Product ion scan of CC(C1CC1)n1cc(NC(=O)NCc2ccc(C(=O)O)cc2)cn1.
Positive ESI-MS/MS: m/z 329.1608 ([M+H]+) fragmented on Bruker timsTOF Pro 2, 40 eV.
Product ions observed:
tall (>30%): 110.035 [C4H4N3O+]; 135.044 [C8H7O2+] | medium (5-30%): 84.056 [C3H6N3+]; 107.049 [C7H7O+]; 160.040 [C9H6NO2+]; 243.088 [C12H11N4O2+] | short (<5%): 69.071 [C5H9+]; 122.035 [C5H4N3O+]; 132.045 [C8H6NO+]; 226.061 [C12H8N3O2+]; 261.100 [C12H13N4O3+]
